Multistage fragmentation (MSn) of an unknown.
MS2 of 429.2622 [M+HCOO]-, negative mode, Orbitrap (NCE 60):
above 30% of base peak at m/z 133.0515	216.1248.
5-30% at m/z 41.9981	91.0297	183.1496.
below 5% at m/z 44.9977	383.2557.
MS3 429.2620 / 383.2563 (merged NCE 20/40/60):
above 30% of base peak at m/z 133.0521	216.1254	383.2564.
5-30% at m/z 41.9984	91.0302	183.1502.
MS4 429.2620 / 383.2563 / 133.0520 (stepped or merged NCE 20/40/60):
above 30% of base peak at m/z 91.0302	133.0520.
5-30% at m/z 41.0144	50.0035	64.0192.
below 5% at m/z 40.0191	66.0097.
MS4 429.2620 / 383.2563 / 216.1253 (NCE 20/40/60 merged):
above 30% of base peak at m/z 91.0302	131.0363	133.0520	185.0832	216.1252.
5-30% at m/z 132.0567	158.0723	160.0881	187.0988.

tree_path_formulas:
C22H33N6O3-, minus CH2O2 gives C21H31N6O-, minus C15H26N2O gives C6H5N4-
C22H33N6O3-, minus CH2O2 gives C21H31N6O-, minus C10H17NO gives C11H14N5-
Formula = C21H32N6O
Name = N-[2-cyclopropyl-2-({pyrrolo[2,1-f][1,2,4]triazin-4-yl}amino)ethyl]-1-(2-methylpropyl)piperidine-3-carboxamide
Smiles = N1(CC(C)C)CCCC(C(=O)NCC(Nc2ncnn3cccc23)C2CC2)C1
